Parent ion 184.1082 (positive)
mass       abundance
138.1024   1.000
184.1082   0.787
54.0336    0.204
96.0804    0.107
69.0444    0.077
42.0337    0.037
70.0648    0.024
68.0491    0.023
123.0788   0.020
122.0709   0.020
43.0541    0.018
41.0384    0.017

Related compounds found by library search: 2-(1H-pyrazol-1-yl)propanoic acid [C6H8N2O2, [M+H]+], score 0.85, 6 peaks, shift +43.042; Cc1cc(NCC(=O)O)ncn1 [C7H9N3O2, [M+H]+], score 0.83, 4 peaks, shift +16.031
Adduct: [M+H]+
Monoisotopic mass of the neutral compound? 183.1008
Neutral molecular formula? C8H13N3O2
Product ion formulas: 138.1024 C7H12N3+
Neutral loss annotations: CH2O2 (formic acid (or H2O + CO)) to 138.1024
Molecular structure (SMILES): CC(C)c1nc(CC(=O)O)n(C)n1
Instrument: Orbitrap ID-X
Collision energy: NCE 20/30/60 merged
